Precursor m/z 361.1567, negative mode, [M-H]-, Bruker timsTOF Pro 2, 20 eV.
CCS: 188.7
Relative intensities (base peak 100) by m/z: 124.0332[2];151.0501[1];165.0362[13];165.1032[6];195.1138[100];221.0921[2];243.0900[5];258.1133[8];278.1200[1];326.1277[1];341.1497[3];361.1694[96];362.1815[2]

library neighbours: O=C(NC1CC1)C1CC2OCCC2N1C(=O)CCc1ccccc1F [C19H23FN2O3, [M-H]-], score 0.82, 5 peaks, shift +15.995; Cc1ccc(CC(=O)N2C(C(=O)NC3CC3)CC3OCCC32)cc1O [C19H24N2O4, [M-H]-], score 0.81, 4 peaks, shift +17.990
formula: C19H23FN2O4
smiles: COc1ccc(CC(=O)N2C(C(=O)NC3CC3)CC3OCCC32)c(F)c1
